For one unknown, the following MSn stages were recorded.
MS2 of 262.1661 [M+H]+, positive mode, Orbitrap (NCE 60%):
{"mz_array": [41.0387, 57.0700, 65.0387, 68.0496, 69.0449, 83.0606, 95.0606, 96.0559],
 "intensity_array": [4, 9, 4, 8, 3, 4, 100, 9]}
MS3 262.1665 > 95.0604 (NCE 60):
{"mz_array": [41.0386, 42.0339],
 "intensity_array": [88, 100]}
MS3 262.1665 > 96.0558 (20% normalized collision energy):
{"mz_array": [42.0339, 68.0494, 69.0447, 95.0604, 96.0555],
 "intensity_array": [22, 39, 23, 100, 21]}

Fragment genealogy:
C13H20N5O+ -(C8H13N3O)-> C5H7N2+
C13H20N5O+ -(C9H14N2O)-> C4H6N3+
Question: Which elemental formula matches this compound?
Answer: C13H19N5O
Question: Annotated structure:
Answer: Cc1cnn(CC(=O)Nc2cnn(C(C)(C)C)c2)c1
Question: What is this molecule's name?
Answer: N-(1-tert-butyl-1H-pyrazol-4-yl)-2-(4-methyl-1H-pyrazol-1-yl)acetamide
